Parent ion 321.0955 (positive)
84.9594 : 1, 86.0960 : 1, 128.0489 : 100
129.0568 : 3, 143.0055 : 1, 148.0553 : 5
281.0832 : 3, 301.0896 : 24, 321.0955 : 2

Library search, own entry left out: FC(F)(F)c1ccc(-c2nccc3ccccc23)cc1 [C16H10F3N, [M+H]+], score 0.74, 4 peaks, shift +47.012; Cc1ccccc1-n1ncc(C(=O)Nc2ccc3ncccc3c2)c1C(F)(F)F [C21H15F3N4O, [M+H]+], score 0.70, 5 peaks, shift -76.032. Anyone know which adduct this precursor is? [M+H]+. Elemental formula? C15H11F3N4O. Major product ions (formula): 301.0896 C15H11F2N4O+, 128.0489 C9H6N+. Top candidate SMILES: Cn1cc(NC(=O)c2ccc3ncccc3c2)c(C(F)(F)F)n1. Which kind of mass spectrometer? Orbitrap ID-X. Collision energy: 45% (normalized).
